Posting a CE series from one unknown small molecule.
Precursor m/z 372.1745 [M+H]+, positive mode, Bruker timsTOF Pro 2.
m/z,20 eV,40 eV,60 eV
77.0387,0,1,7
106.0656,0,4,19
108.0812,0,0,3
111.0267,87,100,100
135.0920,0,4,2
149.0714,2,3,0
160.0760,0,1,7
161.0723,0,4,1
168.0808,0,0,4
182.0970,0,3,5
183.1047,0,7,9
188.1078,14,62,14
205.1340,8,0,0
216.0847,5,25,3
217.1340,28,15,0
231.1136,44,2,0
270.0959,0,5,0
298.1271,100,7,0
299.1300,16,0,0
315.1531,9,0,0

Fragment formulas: 231.1136 C13H15N2O2+; 188.1078 C12H14NO+; 111.0267 C6H7S+; 106.0656 C7H8N+. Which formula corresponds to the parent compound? C20H25N3O2S. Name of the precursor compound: N-{3-[({methyl[(3-methylthiophen-2-yl)methyl]carbamoyl}amino)methyl]phenyl}cyclobutanecarboxamide. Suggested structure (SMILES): N(C)(Cc1sccc1C)C(=O)NCc1cccc(NC(=O)C2CCC2)c1.
